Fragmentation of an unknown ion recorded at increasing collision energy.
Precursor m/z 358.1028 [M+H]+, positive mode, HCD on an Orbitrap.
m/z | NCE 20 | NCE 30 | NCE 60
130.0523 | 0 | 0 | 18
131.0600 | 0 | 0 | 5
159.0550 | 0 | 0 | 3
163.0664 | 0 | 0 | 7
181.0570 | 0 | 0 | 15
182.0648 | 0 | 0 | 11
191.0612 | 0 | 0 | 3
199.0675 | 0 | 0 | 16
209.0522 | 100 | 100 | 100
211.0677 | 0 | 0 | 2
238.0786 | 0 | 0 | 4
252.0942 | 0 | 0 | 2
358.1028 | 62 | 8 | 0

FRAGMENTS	209.0522 C10H7F2N2O+, 181.0570 C9H7F2N2+, 130.0523 C8H6N2+
FORMULA	C15H17F2N3O3S
SMILES	Cn1c(C(F)F)nc2cc(C(=O)N3CCCS(=O)(=O)CC3)ccc21
